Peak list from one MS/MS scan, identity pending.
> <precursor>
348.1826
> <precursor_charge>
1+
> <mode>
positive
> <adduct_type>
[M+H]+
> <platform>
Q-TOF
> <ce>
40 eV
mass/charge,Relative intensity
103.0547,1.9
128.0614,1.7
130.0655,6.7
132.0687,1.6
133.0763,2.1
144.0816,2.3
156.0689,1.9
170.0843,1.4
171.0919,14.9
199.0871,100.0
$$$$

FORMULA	C20H21N5O
SMILES	C1CN(C(=O)c2ccc(-n3nc(C)cc3C)cc2)CC1c1ncccn1
